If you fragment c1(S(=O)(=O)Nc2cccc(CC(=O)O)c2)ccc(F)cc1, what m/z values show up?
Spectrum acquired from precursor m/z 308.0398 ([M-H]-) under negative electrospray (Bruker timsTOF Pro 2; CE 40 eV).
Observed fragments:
95.031 33
105.059 4
106.067 5
158.992 100
200.088 5
263.041 4
264.050 19
